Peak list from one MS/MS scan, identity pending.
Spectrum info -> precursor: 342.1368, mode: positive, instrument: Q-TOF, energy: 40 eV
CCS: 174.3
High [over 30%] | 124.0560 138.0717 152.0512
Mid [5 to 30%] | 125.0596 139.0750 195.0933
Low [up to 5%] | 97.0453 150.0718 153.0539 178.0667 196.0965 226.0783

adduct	[M+H]+
formula	C17H16FN5O2
smiles	c1(-c2ccccn2)noc(CN(C)C(C(N)=O)c2cccc(F)c2)n1
